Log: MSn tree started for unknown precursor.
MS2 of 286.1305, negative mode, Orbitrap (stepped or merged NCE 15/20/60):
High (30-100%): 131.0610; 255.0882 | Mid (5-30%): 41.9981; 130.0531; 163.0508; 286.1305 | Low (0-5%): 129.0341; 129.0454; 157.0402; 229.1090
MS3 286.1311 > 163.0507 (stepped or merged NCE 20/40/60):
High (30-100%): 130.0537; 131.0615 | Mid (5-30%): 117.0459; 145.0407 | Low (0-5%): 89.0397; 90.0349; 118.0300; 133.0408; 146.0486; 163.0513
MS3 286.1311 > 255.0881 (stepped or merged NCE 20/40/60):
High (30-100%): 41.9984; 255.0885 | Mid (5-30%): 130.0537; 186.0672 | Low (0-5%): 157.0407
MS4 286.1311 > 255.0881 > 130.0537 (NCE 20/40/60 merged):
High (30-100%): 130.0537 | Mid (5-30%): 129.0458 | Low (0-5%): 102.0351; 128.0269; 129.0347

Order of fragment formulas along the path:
C14H16N5O2- -(CH5N)-> C13H11N4O2- -(C5H5N2O2)-> C8H6N2-
{"adduct": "[M-H]-", "formula": "C14H17N5O2", "smiles": "CNC(=O)NC1CN(C(=O)Cc2ccc3cn[nH]c3c2)C1"}
